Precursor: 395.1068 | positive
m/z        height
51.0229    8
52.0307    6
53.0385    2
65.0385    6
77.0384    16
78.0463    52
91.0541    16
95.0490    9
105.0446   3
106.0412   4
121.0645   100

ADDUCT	[M+H]+
CANDIDATE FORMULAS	C12H20FN6O4PS (+1.7 ppm), C11H22ClF3N6S2 (+1.8 ppm), C21H18N2O4S (+2.0 ppm), C14H13ClF2N10 (+3.5 ppm); 94 CHNOPSFCl formulas within 5 ppm
FORMULA	C21H18N2O4S
FRAGMENTS	121.0645 C8H9O+, 106.0412 C7H6O+, 95.0490 C6H7O+, 91.0541 C7H7+, 78.0463 C6H6+, 77.0384 C6H5+, 65.0385 C5H5+
DIAGNOSTIC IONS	121.0645 = methoxybenzyl, 91.0541 = benzyl/tropylium, 77.0384 = phenyl
RDBE	14
SMILES	COc1ccc(CN(C2=NS(=O)(=O)c3ccccc32)c2ccc(O)cc2)cc1
INSTRUMENT	Orbitrap ID-X, MSn scans merged into one pseudo-MS2
COLLISION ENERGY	NCE 15/20/40/60 merged
